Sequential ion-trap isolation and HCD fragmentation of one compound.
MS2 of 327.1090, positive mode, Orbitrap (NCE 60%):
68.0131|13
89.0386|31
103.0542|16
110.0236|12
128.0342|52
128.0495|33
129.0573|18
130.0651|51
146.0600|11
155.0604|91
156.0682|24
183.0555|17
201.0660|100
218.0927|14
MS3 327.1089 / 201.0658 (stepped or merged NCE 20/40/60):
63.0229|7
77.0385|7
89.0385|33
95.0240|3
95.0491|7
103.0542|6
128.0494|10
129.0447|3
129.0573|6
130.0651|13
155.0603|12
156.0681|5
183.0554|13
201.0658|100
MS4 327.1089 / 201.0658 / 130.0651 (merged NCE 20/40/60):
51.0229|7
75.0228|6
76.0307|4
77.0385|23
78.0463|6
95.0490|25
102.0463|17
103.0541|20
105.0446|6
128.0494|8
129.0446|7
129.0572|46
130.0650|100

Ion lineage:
C16H15N4O4+, minus C5H6N2O2 gives C11H9N2O2+
1. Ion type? [M+H]+
2. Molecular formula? C16H14N4O4
3. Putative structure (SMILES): c1ccc(CNC(=O)c2ncoc2C)cc1-n1ccc(C(=O)O)n1
